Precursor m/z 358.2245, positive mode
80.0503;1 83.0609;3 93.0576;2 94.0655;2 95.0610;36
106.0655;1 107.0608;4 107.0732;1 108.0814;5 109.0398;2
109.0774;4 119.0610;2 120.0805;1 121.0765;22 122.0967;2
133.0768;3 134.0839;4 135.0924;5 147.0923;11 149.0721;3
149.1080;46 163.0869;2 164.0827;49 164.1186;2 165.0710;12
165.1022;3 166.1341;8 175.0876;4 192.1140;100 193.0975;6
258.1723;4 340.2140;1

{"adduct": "[M+H]+", "formula": "C19H27N5O2", "fragments": "192.1140 C10H14N3O+, 164.0827 C8H10N3O+, 149.1080 C9H13N2+", "groups": "amide, piperidine, pyrazole", "smiles": "Cn1cc(C2OCCCC2C(=O)N2CCC(c3ccnn3C)CC2)cn1", "instrument": "Bruker timsTOF Pro 2", "collision_energy": "40 eV", "ccs": "178.4"}
